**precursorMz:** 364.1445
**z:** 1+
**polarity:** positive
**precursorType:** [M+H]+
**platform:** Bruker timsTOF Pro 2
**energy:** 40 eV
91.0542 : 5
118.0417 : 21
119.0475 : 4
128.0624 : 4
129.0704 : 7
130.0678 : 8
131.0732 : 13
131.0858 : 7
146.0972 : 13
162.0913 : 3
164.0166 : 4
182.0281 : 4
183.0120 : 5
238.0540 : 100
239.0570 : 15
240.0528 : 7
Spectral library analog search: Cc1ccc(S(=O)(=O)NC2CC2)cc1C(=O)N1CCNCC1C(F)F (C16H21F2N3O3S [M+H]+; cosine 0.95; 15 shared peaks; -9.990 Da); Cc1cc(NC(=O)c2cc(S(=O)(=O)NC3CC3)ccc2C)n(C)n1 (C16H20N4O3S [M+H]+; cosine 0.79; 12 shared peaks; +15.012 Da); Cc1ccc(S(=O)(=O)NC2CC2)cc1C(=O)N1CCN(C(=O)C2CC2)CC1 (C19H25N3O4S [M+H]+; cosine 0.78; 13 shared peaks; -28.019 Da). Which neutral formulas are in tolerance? C9H27ClN7O2PS (-0.2 ppm), C16H21N5O3S (+2.0 ppm), C16H18FN5O4 (+8.1 ppm); 85 CHNOPSFCl formulas within 10 ppm. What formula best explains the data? C16H21N5O3S. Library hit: 5-(cyclopropylsulfamoyl)-N,2-dimethyl-N-[(4-methyl-4H-1,2,4-triazol-3-yl)methyl]benzamide. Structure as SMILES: Cc1ccc(S(=O)(=O)NC2CC2)cc1C(=O)N(C)Cc1nncn1C.
